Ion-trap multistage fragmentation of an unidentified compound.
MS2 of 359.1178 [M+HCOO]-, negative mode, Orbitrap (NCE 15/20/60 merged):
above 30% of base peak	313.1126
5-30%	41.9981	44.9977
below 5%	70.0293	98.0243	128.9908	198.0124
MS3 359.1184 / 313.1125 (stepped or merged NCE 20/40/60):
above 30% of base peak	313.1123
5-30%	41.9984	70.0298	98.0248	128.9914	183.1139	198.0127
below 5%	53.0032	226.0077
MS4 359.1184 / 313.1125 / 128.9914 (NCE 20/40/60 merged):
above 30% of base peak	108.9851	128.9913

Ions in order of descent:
C16H21ClFN2O4-, minus CH2O2 gives C15H19ClFN2O2-, minus C9H16N2O2 gives C6H3ClF-
FORMULA: C15H20ClFN2O2
SMILES: c1(F)cc(Cl)cc(C(=O)NC(CO)CN2CCCCC2)c1
